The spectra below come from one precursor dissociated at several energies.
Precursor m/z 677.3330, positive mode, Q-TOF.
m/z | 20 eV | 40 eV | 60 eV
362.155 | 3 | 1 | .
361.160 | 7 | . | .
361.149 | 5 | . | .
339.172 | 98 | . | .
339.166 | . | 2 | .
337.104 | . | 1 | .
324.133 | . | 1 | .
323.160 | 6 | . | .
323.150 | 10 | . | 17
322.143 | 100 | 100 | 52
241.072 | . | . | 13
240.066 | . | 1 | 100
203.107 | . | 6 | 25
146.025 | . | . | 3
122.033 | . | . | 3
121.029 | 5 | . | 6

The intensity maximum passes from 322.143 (C20H20NO3+) at low energy to 240.066 (C14H10NO3+) at high energy.
What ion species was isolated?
[2M+H]+
Major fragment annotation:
339.172 C20H23N2O3+; 322.143 C20H20NO3+; 240.066 C14H10NO3+; 203.107 C13H15O2+
Top-ranked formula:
C20H22N2O3
Top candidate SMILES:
NC(=O)c1ccccc1NC(=O)c1cccc(OC2CCCCC2)c1
